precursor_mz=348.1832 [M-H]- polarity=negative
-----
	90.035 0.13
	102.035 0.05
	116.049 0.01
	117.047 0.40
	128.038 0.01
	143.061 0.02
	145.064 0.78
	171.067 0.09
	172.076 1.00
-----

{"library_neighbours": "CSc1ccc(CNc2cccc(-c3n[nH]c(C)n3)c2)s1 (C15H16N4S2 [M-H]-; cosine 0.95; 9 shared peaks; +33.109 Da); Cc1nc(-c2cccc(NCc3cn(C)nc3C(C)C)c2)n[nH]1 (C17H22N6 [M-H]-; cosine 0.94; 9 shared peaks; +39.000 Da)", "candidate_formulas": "C20H23N5O (+0.6 ppm), C16H31NO5S (-5.2 ppm), C16H29ClFN3O2 (-7.9 ppm), C17H27N5OS (-9.0 ppm), C11H26F3N5O4 (-9.2 ppm); 31 CHNOPSFCl formulas within 10 ppm", "formula": "C20H23N5O", "rdbe": "12", "smiles": "n1[nH]c(C)nc1-c1cccc(NCc2ccccc2N2CCOCC2)c1", "instrument": "Bruker timsTOF Pro 2", "collision_energy": "60 eV", "ccs": "187.9"}
